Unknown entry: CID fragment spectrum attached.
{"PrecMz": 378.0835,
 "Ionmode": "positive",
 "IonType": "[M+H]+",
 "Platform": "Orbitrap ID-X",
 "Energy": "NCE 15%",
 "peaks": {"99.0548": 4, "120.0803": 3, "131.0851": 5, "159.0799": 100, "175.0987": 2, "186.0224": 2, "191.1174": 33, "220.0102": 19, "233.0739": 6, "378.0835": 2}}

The [M+H]+ assignment implies a neutral mass of 378.0835 - 1.0073 = 377.0762 Da.
Formula: C18H17ClFN3OS, -0.7 ppm, RDBE 11 (one of 72 candidates at 5 ppm).
Candidate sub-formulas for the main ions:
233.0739 C12H13N2OS+, loss of C6H5ClFN
220.0102 C7H8ClFN3S+, loss of C11H10O
191.1174 C11H15N2O+, loss of C7H3ClFNS
159.0799 C11H11O+, loss of C7H7ClFN3S
131.0851 C10H11+, loss of C8H7ClFN3OS
99.0548 C4H7N2O+, loss of C14H11ClFNS
Structural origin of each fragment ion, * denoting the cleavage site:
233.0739 *C(=S)NNC(=O)C1CC1c1ccc(C)cc1
220.0102 *NNC(=S)Nc1ccc(F)c(Cl)c1
191.1174 *NNC(=O)C1CC1c1ccc(C)cc1
159.0799 *C(=O)C1CC1c1ccc(C)cc1
Which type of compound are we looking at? Benzene and substituted derivatives / Halobenzenes
The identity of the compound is Cc1ccc(C2CC2C(=O)NNC(=S)Nc2ccc(F)c(Cl)c2)cc1, formula C18H17ClFN3OS.
